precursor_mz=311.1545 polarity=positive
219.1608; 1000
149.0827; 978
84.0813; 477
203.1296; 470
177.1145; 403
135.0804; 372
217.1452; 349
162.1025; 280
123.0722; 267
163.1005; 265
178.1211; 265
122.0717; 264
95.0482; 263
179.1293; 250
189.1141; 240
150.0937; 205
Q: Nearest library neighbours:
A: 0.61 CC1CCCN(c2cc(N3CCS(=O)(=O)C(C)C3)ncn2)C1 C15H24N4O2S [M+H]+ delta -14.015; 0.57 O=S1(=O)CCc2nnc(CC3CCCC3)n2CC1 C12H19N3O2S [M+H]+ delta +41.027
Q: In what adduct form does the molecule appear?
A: [M+H]+
Q: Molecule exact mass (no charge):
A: 310.1463
Q: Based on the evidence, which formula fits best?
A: C14H22N4O2S
Q: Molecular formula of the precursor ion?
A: C14H23N4O2S+
Q: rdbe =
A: 6
Q: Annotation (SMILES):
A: O=S1(=O)CCCC1CNc1cc(N2CCCCC2)ncn1
Q: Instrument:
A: Bruker timsTOF Pro 2
Q: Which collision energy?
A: 60 eV
Q: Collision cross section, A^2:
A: 173.5
